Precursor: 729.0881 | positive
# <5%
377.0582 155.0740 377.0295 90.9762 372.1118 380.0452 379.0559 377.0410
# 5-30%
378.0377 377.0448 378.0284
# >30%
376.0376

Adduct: [2M+Na]+
Formula: C16H16ClNO4S
Name: N-[(5-chlorothiophen-2-yl)methyl]-8-methoxy-N-methyl-2,3-dihydro-1,4-benzodioxine-6-carboxamide
Smiles: COc1cc(C(=O)N(C)Cc2ccc(Cl)s2)cc2c1OCCO2
Instrument: Bruker timsTOF Pro 2
Collision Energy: 60 eV
Ccs: 258.0
